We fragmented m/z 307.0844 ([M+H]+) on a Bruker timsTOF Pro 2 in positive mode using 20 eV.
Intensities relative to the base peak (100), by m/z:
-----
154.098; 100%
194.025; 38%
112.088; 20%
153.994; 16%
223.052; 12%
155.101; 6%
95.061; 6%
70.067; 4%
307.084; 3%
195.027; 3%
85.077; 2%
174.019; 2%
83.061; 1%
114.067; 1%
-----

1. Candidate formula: C11H13F3N4OS
2. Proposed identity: [(5-methyl-1,2,4-oxadiazol-3-yl)methyl]({1-[4-(trifluoromethyl)-1,3-thiazol-2-yl]propyl})amine
3. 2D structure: CCC(NCc1noc(C)n1)c1nc(C(F)(F)F)cs1
